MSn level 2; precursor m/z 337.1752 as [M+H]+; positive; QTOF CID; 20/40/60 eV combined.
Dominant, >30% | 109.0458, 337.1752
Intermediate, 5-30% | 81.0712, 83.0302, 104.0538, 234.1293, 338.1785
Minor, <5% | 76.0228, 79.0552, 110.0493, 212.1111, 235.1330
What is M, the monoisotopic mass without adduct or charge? 336.1672
Precursor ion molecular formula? C18H26FN2OS+
Main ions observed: 234.1293 C14H17FNO+, 212.1111 C11H18NOS+, 109.0458 C7H6F+, 104.0538 C4H10NS+, 81.0712 C6H9+
Formula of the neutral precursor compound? C18H25FN2OS
Substructure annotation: amide, secondary amine, thioether, benzene ring, aryl fluoride
In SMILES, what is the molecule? O=C(C1CCC(NCc2ccc(F)cc2)CC1)N1CCSCC1
